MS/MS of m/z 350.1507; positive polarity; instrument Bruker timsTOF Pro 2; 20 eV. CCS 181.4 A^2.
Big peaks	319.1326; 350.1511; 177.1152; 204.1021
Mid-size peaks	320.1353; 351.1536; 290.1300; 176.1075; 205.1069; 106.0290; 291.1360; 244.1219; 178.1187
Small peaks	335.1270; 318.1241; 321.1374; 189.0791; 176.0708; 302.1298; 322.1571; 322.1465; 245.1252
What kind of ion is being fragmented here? [M+H]+
Which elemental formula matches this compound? C20H19N3O3
Suggested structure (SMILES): COc1ccc(C)c2c1N(C(=O)c1cc(-c3cccnc3)on1)CCC2
